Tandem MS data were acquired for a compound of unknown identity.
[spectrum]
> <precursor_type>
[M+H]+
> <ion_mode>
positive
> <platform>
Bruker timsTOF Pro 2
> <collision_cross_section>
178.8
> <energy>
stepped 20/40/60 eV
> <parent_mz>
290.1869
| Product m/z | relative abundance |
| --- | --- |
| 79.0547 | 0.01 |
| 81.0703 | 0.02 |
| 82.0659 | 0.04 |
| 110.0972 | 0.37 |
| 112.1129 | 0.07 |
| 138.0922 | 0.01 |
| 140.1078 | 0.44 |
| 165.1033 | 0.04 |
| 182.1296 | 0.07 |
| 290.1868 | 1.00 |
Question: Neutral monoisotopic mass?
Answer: 289.1790
Question: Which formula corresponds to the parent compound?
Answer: C16H23N3O2
Question: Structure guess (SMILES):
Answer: C1CCN2CC(c3noc(C4CC4C4CC4)n3)OCC2C1
